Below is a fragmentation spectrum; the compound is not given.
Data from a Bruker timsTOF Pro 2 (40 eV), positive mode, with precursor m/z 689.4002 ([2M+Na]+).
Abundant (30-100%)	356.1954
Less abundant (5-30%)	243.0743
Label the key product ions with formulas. 356.1954 C18H27N3NaO3+, 243.0743 C11H12N2NaO3+. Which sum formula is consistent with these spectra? C18H27N3O3. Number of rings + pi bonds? 7. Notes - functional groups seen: amide; urea; benzene ring. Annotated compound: N-[3-(2-{[cyclohexyl(methyl)carbamoyl]amino}ethoxy)phenyl]acetamide. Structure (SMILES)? CC(=O)Nc1cccc(OCCNC(=O)N(C)C2CCCCC2)c1.
